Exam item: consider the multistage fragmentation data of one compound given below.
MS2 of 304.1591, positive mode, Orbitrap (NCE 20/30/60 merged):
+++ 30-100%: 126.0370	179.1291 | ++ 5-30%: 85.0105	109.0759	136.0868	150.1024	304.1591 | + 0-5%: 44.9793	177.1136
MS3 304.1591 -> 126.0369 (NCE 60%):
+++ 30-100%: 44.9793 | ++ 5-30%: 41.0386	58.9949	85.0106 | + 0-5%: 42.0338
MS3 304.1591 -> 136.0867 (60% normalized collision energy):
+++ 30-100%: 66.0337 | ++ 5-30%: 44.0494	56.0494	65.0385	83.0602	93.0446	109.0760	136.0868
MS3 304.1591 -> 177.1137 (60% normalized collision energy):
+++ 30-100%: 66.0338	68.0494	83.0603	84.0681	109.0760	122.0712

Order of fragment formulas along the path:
C15H22N5S+ -(C9H14N4)-> C6H8NS+
C15H22N5S+ -(C8H12N2S)-> C7H10N3+
C15H22N5S+ -(C6H9NS)-> C9H13N4+
Precursor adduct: [M+H]+. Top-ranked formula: C15H21N5S. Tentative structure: Cc1nc(C)c(CN2CCN(c3ncncc3C)CC2)s1.
